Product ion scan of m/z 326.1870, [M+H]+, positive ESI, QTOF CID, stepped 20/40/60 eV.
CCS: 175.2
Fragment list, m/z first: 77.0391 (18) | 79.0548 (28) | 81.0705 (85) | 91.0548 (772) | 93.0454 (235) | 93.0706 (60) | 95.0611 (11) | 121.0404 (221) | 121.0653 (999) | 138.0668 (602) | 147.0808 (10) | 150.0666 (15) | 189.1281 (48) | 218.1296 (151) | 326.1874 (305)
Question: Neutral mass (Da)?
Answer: 325.1790
Question: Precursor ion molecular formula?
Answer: C19H24N3O2+
Question: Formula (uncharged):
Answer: C19H23N3O2
Question: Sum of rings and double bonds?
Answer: 10
Question: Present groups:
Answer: amide, methoxy, benzene ring
Question: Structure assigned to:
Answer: N-{[1-(2-methoxyphenyl)cyclopentyl]methyl}-5-methylpyrazine-2-carboxamide
Question: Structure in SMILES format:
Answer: O=C(NCC1(c2ccccc2OC)CCCC1)c1cnc(C)cn1
